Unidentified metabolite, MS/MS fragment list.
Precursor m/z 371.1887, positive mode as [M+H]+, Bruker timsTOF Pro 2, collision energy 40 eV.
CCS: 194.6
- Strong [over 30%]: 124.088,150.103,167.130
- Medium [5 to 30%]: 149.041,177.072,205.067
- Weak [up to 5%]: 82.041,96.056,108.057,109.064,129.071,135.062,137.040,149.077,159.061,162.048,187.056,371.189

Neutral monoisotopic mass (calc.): 370.1805. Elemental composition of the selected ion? C20H24FN4O2+. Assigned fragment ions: 205.067 C12H10FO2+, 177.072 C11H10FO+, 149.041 C9H6FO+. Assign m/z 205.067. C12H10FO2+. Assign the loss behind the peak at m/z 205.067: C8H14N4. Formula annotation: C20H23FN4O2. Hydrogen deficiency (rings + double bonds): 11. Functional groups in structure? amide; benzene ring; aryl fluoride. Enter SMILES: CC(NC(=O)C1CC12CCOc1ccc(F)cc12)c1nnc2n1CCCC2.
